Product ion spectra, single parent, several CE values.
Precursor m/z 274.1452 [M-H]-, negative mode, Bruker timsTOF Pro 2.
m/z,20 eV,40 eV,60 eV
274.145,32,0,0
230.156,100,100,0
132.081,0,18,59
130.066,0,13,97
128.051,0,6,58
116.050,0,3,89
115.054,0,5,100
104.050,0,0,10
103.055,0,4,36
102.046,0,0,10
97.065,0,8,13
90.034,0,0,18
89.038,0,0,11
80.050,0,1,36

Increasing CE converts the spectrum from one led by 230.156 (C15H20NO-) to one led by 115.054 (C9H7-).
1. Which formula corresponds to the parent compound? C16H21NO3
2. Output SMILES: CC(C)(C)CC(=O)N1CCCc2c(C(=O)O)cccc21
3. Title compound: 1-(3,3-dimethylbutanoyl)-1,2,3,4-tetrahydroquinoline-5-carboxylic acid
